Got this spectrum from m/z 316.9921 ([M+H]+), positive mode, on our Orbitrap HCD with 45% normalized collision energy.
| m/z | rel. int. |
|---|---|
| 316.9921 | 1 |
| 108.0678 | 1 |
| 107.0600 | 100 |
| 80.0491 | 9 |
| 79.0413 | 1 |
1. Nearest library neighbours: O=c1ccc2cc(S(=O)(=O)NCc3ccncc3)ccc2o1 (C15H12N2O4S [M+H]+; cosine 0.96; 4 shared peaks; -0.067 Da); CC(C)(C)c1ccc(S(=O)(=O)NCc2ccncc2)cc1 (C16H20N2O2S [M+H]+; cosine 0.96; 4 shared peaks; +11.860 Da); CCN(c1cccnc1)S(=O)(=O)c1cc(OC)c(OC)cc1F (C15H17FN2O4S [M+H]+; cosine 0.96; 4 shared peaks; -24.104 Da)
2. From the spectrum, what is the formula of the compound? C12H10Cl2N2O2S
3. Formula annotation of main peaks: 107.0600 C6H7N2+; 80.0491 C5H6N+
4. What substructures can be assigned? sulfonamide, benzene ring, pyridine, aryl chloride
5. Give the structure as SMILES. O=S(=O)(NCc1ccncc1)c1cc(Cl)ccc1Cl
6. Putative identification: 2,5-dichloro-N-(pyridin-4-ylmethyl)benzenesulfonamide
